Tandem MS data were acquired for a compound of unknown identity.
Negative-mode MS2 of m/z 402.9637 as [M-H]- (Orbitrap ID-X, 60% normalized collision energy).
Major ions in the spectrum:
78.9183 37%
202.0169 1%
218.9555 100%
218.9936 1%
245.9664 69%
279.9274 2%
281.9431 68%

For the [M-H]- case the neutral comes to 402.9637 + 1.0073 = 403.9710 Da.
The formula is C13H14BrClN4O2S (+0.1 ppm, RDBE 8).
Product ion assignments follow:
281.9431 C10H6BrClN3-, loss of C3H7NO2S
245.9664 C10H5BrN3-, loss of C3H8ClNO2S
78.9183 Br-, loss of C13H13ClN4O2S; bromide
We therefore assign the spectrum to CCCNS(=O)(=O)Nc1ncnc(Cl)c1-c1ccc(Br)cc1, a compound of formula C13H14BrClN4O2S.
